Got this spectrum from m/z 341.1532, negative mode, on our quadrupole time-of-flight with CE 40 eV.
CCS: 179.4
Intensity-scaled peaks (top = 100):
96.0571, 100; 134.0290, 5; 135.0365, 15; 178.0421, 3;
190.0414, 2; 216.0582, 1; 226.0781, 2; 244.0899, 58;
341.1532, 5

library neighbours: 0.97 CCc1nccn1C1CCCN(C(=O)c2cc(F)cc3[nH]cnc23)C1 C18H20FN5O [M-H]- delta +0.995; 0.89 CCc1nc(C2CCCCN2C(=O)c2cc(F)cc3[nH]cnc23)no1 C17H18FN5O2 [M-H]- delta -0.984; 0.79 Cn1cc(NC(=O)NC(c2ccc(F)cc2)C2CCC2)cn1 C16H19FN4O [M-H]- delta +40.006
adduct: [M-H]-
candidate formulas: C11H27ClN6O2S (0.0 ppm), C17H19FN6O (+0.1 ppm), C9H23FN8O3S (+2.0 ppm), C18H28Cl2N2 (-7.2 ppm), C15H31ClO4S (-7.8 ppm); 55 CHNOPSFCl formulas within 10 ppm
formula: C17H19FN6O
name: 4-[3-(3,5-dimethyl-1H-1,2,4-triazol-1-yl)piperidine-1-carbonyl]-6-fluoro-1H-1,3-benzodiazole
smiles: Cc1nc(C)n(C2CCCN(C(=O)c3cc(F)cc4[nH]cnc34)C2)n1
